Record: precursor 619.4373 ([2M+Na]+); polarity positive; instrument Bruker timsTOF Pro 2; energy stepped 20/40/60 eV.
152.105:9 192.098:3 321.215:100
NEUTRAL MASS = 298.2256
FORMULA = C16H30N2O3
FRAGMENTS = 321.215 C16H30N2NaO3+, 152.105 C7H15NNaO+
SMILES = CC(CCC1CCCO1)NC(=O)N(C)CC1CCCC1O
